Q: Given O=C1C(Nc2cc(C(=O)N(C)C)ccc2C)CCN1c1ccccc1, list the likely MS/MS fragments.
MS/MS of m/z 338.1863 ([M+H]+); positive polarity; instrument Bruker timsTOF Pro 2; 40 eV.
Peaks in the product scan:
strong (>30%): 106.065 [C7H8N+] 146.097 [C10H12N+] 160.076 [C10H10NO+] 161.084 [C10H11NO+] 219.092 [C15H11N2+] 247.123 [C17H15N2+] 293.129 [C18H17N2O2+]
medium (5-30%): 72.044 [C3H6NO+] 91.054 [C7H7+] 118.065 [C8H8N+] 131.073 [C9H9N+] 132.081 [C9H10N+] 134.061 [C8H8NO+] 205.134 [C12H17N2O+] 232.100 [C16H12N2+] 265.134 [C17H17N2O+]
